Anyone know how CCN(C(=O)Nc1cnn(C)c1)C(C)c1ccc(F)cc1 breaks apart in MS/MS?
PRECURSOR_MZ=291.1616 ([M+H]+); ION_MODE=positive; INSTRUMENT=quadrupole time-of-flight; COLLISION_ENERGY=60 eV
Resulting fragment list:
124.0514,999; 123.0614,87; 109.0278,103; 107.0249,136; 103.0550,445; 102.0477,28; 97.0413,167; 96.0566,116; 95.0282,23; 82.0532,179; 81.0456,233; 79.0298,38; 77.0395,200; 69.0460,113
